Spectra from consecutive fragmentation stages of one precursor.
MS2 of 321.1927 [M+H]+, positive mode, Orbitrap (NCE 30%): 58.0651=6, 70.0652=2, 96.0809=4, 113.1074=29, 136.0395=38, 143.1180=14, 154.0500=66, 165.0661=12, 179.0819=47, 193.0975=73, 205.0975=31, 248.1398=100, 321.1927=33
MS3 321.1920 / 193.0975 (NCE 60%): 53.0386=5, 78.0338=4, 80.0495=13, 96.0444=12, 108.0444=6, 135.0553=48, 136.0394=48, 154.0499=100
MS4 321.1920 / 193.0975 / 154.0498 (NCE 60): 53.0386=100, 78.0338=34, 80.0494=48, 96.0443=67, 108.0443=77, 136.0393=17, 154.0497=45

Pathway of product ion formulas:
C16H25N4O3+, minus C6H12N2O gives C10H13N2O2+
formula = C16H24N4O3
name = N-ethyl-2-[4-(1-methyl-2-oxo-1,2-dihydropyridine-3-carbonyl)-1,4-diazepan-1-yl]acetamide
smiles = CCNC(=O)CN1CCCN(C(=O)c2cccn(C)c2=O)CC1
